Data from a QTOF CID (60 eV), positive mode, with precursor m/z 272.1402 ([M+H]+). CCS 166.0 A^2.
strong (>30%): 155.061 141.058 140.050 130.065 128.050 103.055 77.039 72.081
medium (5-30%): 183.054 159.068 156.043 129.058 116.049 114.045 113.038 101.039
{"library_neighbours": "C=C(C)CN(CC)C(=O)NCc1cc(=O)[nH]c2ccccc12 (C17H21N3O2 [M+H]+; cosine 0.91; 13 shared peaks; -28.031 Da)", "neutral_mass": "271.1321", "formula": "C15H17N3O2", "precursor_ion": "C15H18N3O2+", "smiles": "CN(C(=O)NCc1cc(=O)[nH]c2ccccc12)C1CC1"}
